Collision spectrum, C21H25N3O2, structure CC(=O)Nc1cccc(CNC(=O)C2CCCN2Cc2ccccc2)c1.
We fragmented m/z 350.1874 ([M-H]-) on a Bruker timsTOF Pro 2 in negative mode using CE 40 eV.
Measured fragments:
m/z | intensidad | asignación
119.060 | 5 | C7H7N2-
145.076 | 5 | C9H9N2-
147.070 | 6 | C9H9NO-
163.088 | 100 | C9H11N2O-
205.093 | 5 | 
205.095 | 4 | 
205.101 | 13 | 
217.096 | 3 | C12H13N2O2-
CCS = 186.9
